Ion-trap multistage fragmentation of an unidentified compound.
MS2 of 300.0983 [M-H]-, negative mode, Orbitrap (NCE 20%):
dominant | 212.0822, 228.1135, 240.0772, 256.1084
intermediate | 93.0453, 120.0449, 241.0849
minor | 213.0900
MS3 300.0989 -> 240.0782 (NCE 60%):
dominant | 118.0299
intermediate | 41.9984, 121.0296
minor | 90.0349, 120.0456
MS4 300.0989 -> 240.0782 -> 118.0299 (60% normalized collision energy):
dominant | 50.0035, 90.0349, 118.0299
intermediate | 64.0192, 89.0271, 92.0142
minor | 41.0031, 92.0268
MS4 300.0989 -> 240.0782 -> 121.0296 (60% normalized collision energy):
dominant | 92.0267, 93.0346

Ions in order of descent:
C15H14N3O4- -(C2H4O2)-> C13H10N3O2- -(C6H6N2O)-> C7H4NO-
C15H14N3O4- -(C2H4O2)-> C13H10N3O2- -(C6H5N3)-> C7H5O2-
1. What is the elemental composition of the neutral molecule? C15H15N3O4
2. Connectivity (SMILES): COc1ccc(C(NC(=O)c2cc(C)ncn2)C(=O)O)cc1
